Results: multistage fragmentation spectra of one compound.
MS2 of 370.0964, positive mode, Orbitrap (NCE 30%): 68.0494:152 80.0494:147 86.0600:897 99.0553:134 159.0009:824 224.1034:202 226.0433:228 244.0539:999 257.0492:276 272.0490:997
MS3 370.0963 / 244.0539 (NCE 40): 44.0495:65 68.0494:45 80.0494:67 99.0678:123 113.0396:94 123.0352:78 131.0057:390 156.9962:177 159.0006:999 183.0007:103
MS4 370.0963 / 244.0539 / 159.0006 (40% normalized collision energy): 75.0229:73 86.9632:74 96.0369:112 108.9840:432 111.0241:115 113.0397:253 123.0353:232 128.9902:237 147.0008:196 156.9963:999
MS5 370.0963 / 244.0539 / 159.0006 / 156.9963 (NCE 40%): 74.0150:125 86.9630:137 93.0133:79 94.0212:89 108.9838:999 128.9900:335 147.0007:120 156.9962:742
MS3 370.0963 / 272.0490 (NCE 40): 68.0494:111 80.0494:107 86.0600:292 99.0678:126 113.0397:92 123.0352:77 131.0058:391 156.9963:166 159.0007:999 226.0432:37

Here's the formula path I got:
C16H18ClFN3O4+, minus C5H6N2O2 gives C11H12ClFNO2+, minus C4H7NO gives C7H5ClFO+
C16H18ClFN3O4+, minus C4H6N2O gives C12H12ClFNO3+
1. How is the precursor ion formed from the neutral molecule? [M+H]+
2. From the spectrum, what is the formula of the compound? C16H17ClFN3O4
3. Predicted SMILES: CCc1nnc(C2CC(O)CN2C(=O)COc2ccc(F)c(Cl)c2)o1
